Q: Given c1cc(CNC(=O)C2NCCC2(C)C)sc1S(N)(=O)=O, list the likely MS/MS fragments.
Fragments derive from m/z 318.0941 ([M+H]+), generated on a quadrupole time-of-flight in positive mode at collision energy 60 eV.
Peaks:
ABUNDANT, 30-100%: m/z 98.0968 [C6H12N+]
LESS ABUNDANT, 5-30%: m/z 82.0656 [C5H8N+],83.0733 [C5H9N+],96.0812 [C6H10N+],112.0220 [C5H6NS+],68.0501 [C4H6N+]
LOW ABUNDANCE, 0-5%: m/z 81.0704 [C6H9+],79.0549 [C6H7+],69.0706 [C5H9+]
